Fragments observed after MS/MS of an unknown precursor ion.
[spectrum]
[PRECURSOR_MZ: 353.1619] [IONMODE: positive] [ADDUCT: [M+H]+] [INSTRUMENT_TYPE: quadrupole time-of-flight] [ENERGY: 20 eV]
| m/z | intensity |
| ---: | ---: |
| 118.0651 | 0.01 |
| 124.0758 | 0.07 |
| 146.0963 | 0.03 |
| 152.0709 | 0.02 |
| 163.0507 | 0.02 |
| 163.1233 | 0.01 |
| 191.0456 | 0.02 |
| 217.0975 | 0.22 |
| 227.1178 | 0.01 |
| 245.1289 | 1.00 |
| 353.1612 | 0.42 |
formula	C19H20N4O3
smiles	O=C(CCc1nc(-c2ccco2)no1)N1CCC(Nc2ccccc2)C1
